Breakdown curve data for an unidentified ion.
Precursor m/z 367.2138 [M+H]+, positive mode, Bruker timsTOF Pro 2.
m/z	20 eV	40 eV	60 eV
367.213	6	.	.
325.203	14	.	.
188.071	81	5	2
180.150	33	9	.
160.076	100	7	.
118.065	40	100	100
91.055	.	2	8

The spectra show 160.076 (C10H10NO+) as the strongest signal at low energy, with 118.065 (C8H8N+) taking its place at high energy.
- Peak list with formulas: 325.203 C19H25N4O+; 188.071 C11H10NO2+; 180.150 C10H18N3+; 160.076 C10H10NO+; 118.065 C8H8N+
- Formula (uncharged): C21H26N4O2
- Proposed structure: CCn1cc(C2CCN(C(=O)C3Cc4ccccc4N3C(C)=O)CC2)cn1
